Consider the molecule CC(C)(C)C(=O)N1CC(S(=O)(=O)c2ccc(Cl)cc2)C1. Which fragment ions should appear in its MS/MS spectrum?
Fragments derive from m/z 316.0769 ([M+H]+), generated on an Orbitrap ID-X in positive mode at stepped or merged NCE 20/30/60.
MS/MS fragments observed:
57.0696   100 [C4H9+], 316.0763   28 [C14H19ClNO3S+], 232.0192   23 [C9H11ClNO2S+], 158.9664   7 [C6H4ClOS+], 56.0492   5 [C3H6N+], 41.0384   2 [C3H5+]
